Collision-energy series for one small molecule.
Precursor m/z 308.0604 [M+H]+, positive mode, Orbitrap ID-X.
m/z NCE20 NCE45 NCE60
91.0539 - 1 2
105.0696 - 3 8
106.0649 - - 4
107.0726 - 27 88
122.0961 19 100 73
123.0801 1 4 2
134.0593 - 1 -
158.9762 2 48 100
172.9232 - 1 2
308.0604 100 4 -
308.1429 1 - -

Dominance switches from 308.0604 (C16H16Cl2NO+) to 158.9762 (C7H5Cl2+) across the collision energy range.
{"formula": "C16H15Cl2NO", "smiles": "Cc1ccc(C)c(NC(=O)Cc2c(Cl)cccc2Cl)c1"}
